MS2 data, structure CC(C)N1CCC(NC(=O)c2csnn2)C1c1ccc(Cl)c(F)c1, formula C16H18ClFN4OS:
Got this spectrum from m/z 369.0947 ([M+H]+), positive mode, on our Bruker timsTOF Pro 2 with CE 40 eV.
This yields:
72.0810 : 0.19 <C4H10N+>, 84.9743 : 0.20, 146.0530 : 0.43 <C10H7F+>, 163.0795 : 0.23 <C10H10FN+>, 181.0219 : 0.31 <C10H7ClF+>, 198.0485 : 1.00 <C10H10ClFN+>, 240.0931 : 0.24
CCS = 187.3
